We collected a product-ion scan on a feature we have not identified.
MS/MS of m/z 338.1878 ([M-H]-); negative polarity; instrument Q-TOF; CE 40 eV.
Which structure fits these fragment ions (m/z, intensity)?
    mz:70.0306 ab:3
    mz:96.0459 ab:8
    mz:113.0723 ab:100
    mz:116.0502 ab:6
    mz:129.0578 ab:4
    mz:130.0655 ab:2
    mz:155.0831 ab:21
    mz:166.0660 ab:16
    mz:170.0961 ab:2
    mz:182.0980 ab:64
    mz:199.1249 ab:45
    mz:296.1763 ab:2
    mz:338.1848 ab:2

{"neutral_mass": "339.1947", "precursor_ion": "C20H24N3O2-", "fragments": "199.1249 C13H15N2-; 182.0980 C13H12N-; 166.0660 C12H8N-; 155.0831 C7H11N2O2-; 129.0578 C9H7N-; 116.0502 C8H6N-; 113.0723 C5H9N2O-; 96.0459 C5H6NO-", "formula": "C20H25N3O2", "rdbe": "10", "groups": "amide, benzene ring, indole, piperidine, pyrrolidine", "smiles": "CC(=O)N1CCC(C(=O)N2CCCCC2c2cc3ccccc3[nH]2)C1"}
